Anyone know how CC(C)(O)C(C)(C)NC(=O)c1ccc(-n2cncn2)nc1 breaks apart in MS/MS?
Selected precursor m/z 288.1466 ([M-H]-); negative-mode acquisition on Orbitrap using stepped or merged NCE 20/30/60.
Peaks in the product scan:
41.9981:36[CNO-] 68.0249:999[C2H2N3-] 118.0406:262 145.0515:187[C7H5N4-] 230.1041:153[C11H12N5O-] 272.1148:37[C13H14N5O2-] 288.1459:969[C14H18N5O2-]
